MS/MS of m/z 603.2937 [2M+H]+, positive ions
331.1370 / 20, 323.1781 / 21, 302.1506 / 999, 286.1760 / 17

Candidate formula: C16H19N3O3. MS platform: Bruker timsTOF Pro 2. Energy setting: 20 eV. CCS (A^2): 244.4.
